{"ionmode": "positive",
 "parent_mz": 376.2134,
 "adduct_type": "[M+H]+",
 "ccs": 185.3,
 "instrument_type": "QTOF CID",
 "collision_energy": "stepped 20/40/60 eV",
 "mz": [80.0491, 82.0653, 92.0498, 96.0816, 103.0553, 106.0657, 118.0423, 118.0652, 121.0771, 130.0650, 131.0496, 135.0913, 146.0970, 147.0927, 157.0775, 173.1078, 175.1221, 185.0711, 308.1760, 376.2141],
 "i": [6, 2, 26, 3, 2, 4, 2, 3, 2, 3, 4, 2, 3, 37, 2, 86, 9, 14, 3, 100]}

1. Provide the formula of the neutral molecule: C22H25N5O
2. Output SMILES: O=C(NC1CCN(Cc2ccncc2)CC1)c1ccc(Cn2ccnc2)cc1
